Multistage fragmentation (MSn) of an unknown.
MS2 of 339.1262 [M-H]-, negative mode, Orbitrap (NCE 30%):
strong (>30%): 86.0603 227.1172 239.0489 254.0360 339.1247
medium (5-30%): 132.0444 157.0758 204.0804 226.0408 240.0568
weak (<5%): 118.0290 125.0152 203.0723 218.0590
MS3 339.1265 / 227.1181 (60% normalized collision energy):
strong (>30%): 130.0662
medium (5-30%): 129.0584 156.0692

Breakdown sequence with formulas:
C20H20ClN2O-, minus C6H5Cl gives C14H15N2O-
Formula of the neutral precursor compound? C20H21ClN2O
Structure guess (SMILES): CC(C)C(=O)NCC(c1ccccc1Cl)c1c[nH]c2ccccc12
